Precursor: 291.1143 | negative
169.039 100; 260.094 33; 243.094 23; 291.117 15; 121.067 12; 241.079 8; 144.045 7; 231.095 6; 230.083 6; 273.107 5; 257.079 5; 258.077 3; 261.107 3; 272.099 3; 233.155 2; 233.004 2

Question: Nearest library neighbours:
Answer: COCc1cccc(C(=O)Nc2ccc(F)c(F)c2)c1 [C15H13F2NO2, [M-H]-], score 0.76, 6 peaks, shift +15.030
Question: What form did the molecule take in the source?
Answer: [M-H]-
Question: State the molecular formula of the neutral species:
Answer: C18H16N2O2
Question: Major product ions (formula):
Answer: 273.107 C18H13N2O-, 261.107 C17H13N2O-, 243.094 C17H11N2-, 241.079 C17H9N2-, 231.095 C16H11N2-, 144.045 C9H6NO-, 121.067 C8H9O-
Question: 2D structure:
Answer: c1cnc2cccc(NC(=O)c3cccc(COC)c3)c2c1
Question: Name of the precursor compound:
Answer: 3-(methoxymethyl)-N-(quinolin-5-yl)benzamide
Question: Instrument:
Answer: Bruker timsTOF Pro 2
Question: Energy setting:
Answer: 40 eV
Question: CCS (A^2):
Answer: 173.6
